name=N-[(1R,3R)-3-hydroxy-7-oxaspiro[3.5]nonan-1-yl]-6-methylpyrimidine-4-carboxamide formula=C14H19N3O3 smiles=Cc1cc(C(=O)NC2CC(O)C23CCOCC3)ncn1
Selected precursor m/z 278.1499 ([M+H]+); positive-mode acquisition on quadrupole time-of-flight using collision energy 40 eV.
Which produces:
67.055:3[C5H7+] 77.039:17[C6H5+] 79.055:8[C6H7+] 91.054:13[C7H7+] 93.045:33[C5H5N2+] 93.070:8[C7H9+] 95.061:3[C5H7N2+] 95.086:9[C7H11+] 103.055:4[C8H7+] 105.070:12[C8H9+] 109.077:100 120.056:3[C6H6N3+] 121.040:6[C6H5N2O+] 123.081:5[C8H11O+] 136.087:60[C7H10N3+] 138.067:4[C6H8N3O+]
CCS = 163.5
